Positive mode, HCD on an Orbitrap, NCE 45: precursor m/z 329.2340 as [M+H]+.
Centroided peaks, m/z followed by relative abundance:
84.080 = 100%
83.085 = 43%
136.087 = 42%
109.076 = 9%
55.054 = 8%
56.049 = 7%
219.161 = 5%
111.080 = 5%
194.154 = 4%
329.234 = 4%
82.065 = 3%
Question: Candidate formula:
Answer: C19H28N4O
Question: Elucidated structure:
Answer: C1CN(C(=O)C2CCCCC2)CCC1N(c1ccncn1)C1CC1
